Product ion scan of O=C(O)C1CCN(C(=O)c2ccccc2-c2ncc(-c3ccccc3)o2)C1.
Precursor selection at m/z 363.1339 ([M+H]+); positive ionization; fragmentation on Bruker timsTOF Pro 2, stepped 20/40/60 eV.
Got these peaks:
248.0722:100[C16H10NO2+] 104.0266:14[C7H4O+] 105.0341:8[C7H5O+] 363.1351:7[C21H19N2O4+] 221.0616:4 165.0706:4 193.0659:4 220.0763:2[C15H10NO+]
